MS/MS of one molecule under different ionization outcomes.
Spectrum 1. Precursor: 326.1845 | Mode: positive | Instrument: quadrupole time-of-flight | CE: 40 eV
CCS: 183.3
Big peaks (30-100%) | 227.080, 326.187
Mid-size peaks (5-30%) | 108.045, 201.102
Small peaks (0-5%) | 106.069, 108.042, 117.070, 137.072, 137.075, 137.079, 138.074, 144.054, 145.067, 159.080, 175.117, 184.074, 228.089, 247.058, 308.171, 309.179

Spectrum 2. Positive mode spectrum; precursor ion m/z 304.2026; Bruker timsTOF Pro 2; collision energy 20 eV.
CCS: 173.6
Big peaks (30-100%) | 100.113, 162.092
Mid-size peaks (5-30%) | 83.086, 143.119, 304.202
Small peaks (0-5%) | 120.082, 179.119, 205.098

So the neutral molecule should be 303.1953 from 326.1845 as [M+Na]+; 303.1953 from 304.2026 as [M+H]+.
Formula: C17H25N3O2. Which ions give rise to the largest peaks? from the [M+H]+ precursor, 205.098 C11H13N2O2+, 162.092 C10H12NO+, 143.119 C7H15N2O+, 100.113 C6H14N+, 83.086 C6H11+. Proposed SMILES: CC(=O)Nc1cccc(C(C)NC(=O)NC2CCCCC2)c1.
